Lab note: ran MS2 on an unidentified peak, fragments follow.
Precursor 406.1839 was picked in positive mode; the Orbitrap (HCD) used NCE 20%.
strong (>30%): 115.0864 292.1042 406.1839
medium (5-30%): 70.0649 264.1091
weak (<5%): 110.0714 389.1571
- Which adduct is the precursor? [M+H]+
- What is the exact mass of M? 405.1761
- Give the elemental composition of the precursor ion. C17H24N7O5+
- Do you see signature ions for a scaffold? 110.0714 = histidine immonium, 70.0649 = pyrrolinium (proline/pyrrolidine immonium)
- What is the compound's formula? C17H23N7O5
- What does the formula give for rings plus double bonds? 10
- Is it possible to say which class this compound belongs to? Organic acids and derivatives > Carboxylic acids and derivatives > Amino acids, peptides, and analogues
- Which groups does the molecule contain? amide, imide, urea, pyrrolidine, imidazole
- SMILES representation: CN1C(=O)CC(C(=O)NC(Cc2cnc[nH]2)C(=O)N2CCCC2C(N)=O)NC1=O
- Name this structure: Taltirelin
